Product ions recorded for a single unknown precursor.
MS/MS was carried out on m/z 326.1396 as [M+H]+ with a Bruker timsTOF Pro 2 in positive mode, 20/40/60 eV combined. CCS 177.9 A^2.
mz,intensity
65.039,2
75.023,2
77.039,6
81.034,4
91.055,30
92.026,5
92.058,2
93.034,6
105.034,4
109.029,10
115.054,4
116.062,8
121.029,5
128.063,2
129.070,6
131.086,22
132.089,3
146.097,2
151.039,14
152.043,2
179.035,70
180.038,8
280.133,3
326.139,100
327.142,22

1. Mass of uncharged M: 325.1314
2. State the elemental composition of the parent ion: C19H20NO4+
3. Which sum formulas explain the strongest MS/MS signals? 179.035 C9H7O4+, 151.039 C8H7O3+, 131.086 C10H11+, 116.062 C9H8+, 91.055 C7H7+
4. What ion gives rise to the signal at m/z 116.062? C9H8+
5. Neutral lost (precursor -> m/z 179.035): C10H13N
6. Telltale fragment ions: 105.034 = benzoyl, 91.055 = benzyl/tropylium, 77.039 = phenyl
7. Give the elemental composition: C19H19NO4
8. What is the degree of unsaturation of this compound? 11
9. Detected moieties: carboxylic acid, amide, benzene ring
10. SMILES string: OC(=O)COc1cccc(C(=O)N2Cc3ccccc3CC2C)c1
11. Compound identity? 2-[3-(3-methyl-1,2,3,4-tetrahydroisoquinoline-2-carbonyl)phenoxy]acetic acid
